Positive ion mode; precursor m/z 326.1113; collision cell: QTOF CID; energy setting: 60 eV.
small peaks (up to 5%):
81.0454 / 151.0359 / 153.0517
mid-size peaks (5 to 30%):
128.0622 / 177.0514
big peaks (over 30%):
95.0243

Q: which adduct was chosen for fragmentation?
[M+H]+
Neutral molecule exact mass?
325.1038
Give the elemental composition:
C15H14F3N3O2
Which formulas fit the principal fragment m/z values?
177.0514 C11H7F2+, 95.0243 C4H3N2O+
Compute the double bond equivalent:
9
Structure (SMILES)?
O=C(c1cc[nH]n1)N1CC(O)CC1c1ccc(C(F)(F)F)cc1
